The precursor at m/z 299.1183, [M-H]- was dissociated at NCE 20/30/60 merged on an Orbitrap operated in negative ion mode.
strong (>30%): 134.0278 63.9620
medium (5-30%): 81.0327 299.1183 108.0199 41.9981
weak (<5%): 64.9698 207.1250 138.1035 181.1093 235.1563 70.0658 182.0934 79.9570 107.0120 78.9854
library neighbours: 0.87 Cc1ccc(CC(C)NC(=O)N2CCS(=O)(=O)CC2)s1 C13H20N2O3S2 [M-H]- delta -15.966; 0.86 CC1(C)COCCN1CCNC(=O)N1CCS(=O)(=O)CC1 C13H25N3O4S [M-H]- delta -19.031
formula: C12H20N4O3S
fragments: 207.1250 C10H15N4O-; 138.1035 C7H12N3-; 134.0278 C4H8NO2S-; 108.0199 C4H2N3O-; 81.0327 C3H3N3-; 64.9698 HO2S-; 63.9620 O2S-; 41.9981 CNO-
smiles: CC(C)(C)n1cc(NC(=O)N2CCS(=O)(=O)CC2)cn1
